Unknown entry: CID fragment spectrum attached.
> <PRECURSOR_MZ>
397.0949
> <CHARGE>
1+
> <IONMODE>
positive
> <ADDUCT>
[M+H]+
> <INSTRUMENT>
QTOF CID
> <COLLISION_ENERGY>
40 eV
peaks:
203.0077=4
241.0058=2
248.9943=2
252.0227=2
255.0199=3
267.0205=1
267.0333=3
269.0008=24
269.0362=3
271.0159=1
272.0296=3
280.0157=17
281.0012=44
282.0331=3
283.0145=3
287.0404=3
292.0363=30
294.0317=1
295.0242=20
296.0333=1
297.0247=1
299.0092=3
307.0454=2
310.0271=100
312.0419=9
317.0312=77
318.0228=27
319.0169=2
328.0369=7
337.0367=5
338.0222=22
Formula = C17H15F3N4O2S
Smiles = CC(C)NC(=O)Cc1nc2c(-c3cccc(C(F)(F)F)c3)nsc2c(=O)[nH]1
Name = 2-{7-oxo-3-[3-(trifluoromethyl)phenyl]-6H,7H-[1,2]thiazolo[4,5-d]pyrimidin-5-yl}-N-(propan-2-yl)acetamide
